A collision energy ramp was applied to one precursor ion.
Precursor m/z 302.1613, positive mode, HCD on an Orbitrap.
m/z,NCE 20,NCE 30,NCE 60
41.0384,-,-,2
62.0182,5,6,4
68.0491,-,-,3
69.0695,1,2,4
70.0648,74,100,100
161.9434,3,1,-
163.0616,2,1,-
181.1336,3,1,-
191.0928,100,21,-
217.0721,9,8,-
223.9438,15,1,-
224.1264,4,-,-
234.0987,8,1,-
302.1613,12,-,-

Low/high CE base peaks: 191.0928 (C9H11N4O+) / 70.0648 (C4H8N+).
adduct: [M+H]+
fragments: 191.0928 C9H11N4O+; 70.0648 C4H8N+
formula: C15H19N5O2
smiles: N#Cc1nccnc1OC1CCN(C(=O)NC2CCCC2)C1
